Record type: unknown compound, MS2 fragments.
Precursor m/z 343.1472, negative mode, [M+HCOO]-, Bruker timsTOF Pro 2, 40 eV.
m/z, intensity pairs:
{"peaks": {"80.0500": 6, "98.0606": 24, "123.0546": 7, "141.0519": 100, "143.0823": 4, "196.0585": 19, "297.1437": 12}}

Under [M+HCOO]-, neutral M equals 343.1472 - 44.9982 = 298.1490 Da.
Of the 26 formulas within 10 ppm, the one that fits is C15H20F2N2O2 (-1.0 ppm, RDBE 6).
Assign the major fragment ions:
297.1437 C15H19F2N2O2-, loss of formic acid from the adduct (CH2O2)
196.0585 C10H8F2NO-, loss of C6H13NO3
143.0823 C6H11N2O2-, loss of C10H10F2O2
141.0519 C8H7F2-, loss of C8H14N2O4
123.0546 C6H7N2O-, loss of C10H14F2O3
98.0606 C5H8NO-, loss of C11H13F2NO3
80.0500 C5H6N-, loss of C11H15F2NO4
Give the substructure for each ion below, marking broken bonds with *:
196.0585 *C(=O)NCC(C)c1ccc(F)c(F)c1
143.0823 *NC(=O)N1CCCC1CO
141.0519 *C(C)c1ccc(F)c(F)c1
98.0606 *N1CCCC1CO
Formula C15H20F2N2O2 - structure O=C(NCC(C)c1ccc(F)c(F)c1)N1CCCC1CO.
